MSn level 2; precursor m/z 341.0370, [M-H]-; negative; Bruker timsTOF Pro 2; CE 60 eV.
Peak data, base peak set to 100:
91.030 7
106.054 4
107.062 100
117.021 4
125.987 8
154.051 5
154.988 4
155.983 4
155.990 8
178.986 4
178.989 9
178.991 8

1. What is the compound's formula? C14H15ClN2O4S
2. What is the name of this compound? 4-chloro-2,5-dimethoxy-N-(6-methylpyridin-2-yl)benzene-1-sulfonamide
3. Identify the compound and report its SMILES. COc1cc(S(=O)(=O)Nc2cccc(C)n2)c(OC)cc1Cl
